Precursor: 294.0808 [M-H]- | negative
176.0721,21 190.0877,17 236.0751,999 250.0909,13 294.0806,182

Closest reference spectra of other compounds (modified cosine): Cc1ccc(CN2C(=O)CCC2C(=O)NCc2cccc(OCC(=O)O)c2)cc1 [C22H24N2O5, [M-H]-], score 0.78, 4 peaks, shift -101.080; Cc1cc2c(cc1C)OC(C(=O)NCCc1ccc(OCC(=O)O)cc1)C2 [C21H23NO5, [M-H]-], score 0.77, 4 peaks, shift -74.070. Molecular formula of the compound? C14H17NO4S. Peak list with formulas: 236.0751 C12H14NO2S-. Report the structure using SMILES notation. CC1CN(C(=O)c2cccc(OCC(=O)O)c2)CCS1. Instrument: Bruker timsTOF Pro 2. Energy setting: 20 eV. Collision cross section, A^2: 165.3.
